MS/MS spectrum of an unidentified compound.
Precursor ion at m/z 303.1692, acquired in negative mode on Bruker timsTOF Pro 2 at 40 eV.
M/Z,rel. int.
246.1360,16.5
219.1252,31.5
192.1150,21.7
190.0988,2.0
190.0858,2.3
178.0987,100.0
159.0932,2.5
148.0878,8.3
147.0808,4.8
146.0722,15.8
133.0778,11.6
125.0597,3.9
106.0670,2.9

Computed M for [M-H]-: 303.1692 + 1.0073 = 304.1765
Got 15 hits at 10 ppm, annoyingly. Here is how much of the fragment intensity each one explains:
C15H23F3N2O +0.8 ppm, 88%
C13H20N8O +1.5 ppm, 100%
C11H25N6O2P -3.9 ppm, 77%
C17H24N2O3 -7.3 ppm, 99%
Peak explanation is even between C13H20N8O and C17H24N2O3. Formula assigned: C13H20N8O (+1.5 ppm, RDBE 8).
Explaining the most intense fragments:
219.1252 C11H15N4O-, loss of C2H4N4
192.1150 C10H14N3O-, loss of C3H5N5
178.0987 C9H12N3O-, loss of C4H7N5
148.0878 C8H10N3-, loss of C5H9N5O
146.0722 C8H8N3-, loss of C5H11N5O
133.0778 C8H9N2-, loss of C5H10N6O
Putative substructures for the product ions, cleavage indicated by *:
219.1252 *N1CC(c2nc(COC)n[nH]2)C(C2CC2)C1
178.0987 *C(c1nc(COC)n[nH]1)C(*)C1CC1
The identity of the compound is c1(COC)n[nH]c(C2CN(c3nnnn3C)CC2C2CC2)n1, formula C13H20N8O.
